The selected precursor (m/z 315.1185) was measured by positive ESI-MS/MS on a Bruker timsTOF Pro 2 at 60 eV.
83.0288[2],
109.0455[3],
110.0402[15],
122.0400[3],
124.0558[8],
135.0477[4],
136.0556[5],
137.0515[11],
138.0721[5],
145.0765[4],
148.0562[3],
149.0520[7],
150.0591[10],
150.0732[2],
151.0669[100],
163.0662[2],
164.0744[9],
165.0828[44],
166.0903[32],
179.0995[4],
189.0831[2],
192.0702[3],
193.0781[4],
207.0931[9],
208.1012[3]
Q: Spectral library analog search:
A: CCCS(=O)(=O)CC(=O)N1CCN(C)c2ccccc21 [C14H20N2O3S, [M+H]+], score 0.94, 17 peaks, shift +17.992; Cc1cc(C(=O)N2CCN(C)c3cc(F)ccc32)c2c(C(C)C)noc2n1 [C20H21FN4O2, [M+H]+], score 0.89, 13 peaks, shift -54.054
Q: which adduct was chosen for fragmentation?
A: [M+H]+
Q: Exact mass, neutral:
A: 314.1100
Q: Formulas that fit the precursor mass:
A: C14H19FN2O3S (+3.8 ppm), C17H18N2O2S (+7.4 ppm), C8H20Cl2N8O (-7.9 ppm); 53 CHNOPSFCl formulas within 10 ppm
Q: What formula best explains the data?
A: C14H19FN2O3S
Q: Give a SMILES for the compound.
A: CCCS(=O)(=O)CC(=O)N1CCN(C)c2cc(F)ccc21
